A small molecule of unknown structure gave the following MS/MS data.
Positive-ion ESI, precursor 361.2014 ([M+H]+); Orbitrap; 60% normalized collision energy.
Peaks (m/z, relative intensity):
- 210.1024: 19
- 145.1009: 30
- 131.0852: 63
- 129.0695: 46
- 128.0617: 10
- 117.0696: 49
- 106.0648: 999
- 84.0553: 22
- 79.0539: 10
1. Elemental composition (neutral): C22H24N4O
2. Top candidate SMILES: Cc1ccccc1C1(C(=O)Nc2ccn(CCc3ccncc3)n2)CCC1
